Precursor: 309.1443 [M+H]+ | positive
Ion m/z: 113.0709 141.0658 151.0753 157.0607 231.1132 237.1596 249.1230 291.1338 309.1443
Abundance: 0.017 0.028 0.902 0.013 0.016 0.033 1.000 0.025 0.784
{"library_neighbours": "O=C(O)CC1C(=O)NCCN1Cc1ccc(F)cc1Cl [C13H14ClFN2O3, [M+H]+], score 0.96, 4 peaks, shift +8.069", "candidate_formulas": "C15H20N2O5 (-0.6 ppm), C10H21ClN6O3 (+2.1 ppm), C15H26ClFOS (-2.2 ppm), C16H21FN2OS (+3.8 ppm); 15 CHNOPSFCl formulas within 5 ppm", "formula": "C15H20N2O5", "fragments": "249.1230 C13H17N2O3+; 237.1596 C13H21N2O2+; 151.0753 C9H11O2+", "rdbe": "7", "groups": "carboxylic acid; lactam; methoxy; tertiary amine; benzene ring; piperazine", "smiles": "COc1cc(CN2CCNC(=O)C2CC(=O)O)cc(OC)c1", "instrument": "Orbitrap ID-X", "collision_energy": "15% (normalized)"}
